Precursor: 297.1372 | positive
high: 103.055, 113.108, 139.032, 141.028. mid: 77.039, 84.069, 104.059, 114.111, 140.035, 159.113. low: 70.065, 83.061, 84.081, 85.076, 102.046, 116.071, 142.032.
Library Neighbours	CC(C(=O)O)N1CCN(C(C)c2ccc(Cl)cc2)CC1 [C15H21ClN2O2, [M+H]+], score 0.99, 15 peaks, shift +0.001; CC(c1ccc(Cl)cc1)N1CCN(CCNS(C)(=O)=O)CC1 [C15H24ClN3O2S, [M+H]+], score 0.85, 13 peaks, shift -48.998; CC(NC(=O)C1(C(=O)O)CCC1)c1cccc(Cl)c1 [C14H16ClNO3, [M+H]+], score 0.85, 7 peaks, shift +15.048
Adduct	[M+H]+
Formula	C15H21ClN2O2
Precursor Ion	C15H22ClN2O2+
Diagnostic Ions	77.039 = phenyl
Groups	carboxylic acid; tertiary amine; benzene ring; piperazine; aryl chloride
Smiles	CC(C(=O)O)N1CCN(C(C)c2ccccc2Cl)CC1
Instrument	Bruker timsTOF Pro 2
Collision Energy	40 eV
Ccs	165.8
